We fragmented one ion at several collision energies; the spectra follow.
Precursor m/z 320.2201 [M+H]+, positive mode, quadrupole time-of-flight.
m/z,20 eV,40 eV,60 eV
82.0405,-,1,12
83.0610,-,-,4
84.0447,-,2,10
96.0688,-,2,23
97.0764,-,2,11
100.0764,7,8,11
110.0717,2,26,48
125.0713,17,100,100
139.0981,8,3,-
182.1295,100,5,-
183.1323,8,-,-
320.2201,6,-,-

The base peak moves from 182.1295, C9H16N3O+, at the lowest energy to 125.0713, C6H9N2O+, at the highest.
1. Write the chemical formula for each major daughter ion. 182.1295 C9H16N3O+, 125.0713 C6H9N2O+, 110.0717 C5H8N3+, 100.0764 C5H10NO+, 97.0764 C5H9N2+, 96.0688 C5H8N2+, 84.0447 C4H6NO+, 82.0405 C3H4N3+
2. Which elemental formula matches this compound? C15H25N7O
3. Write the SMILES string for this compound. CCn1ncc(CNCC2OCCN(C)C2c2cncn2C)n1
